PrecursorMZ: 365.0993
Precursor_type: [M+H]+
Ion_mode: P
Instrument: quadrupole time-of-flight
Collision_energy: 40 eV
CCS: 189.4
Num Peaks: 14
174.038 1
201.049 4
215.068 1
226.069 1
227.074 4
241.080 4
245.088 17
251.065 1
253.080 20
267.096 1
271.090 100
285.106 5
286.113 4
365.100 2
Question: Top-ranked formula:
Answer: C17H20N2O3S2
Question: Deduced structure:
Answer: CC1Cc2cc(-c3csc(C4CCCO4)n3)ccc2N1S(C)(=O)=O
Question: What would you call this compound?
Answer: 1-methanesulfonyl-2-methyl-5-[2-(oxolan-2-yl)-1,3-thiazol-4-yl]-2,3-dihydro-1H-indole
